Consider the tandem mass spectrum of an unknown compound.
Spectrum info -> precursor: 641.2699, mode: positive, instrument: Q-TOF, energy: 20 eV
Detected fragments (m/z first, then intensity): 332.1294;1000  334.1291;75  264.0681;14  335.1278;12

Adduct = [2M+Na]+
Formula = C16H23NO3S
Smiles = C(=O)(CS(=O)C1CCCC1)NCc1cccc(OCC)c1
Name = 2-(cyclopentanesulfinyl)-N-[(3-ethoxyphenyl)methyl]acetamide
